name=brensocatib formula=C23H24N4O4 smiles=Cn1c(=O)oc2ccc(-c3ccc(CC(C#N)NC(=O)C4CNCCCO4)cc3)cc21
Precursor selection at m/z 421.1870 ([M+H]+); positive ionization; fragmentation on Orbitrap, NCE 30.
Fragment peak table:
large (> 30 %): 44.0493 [C2H6N+] 100.0753 [C5H10NO+]
medium (5–30 %): 58.0649 [C3H8N+] 70.0648 [C4H8N+] 128.0702 [C6H10NO2+] 421.1875 [C23H25N4O4+]
small (≤ 5 %): 72.0440 [C3H6NO+] 267.1129 [C16H15N2O2+]
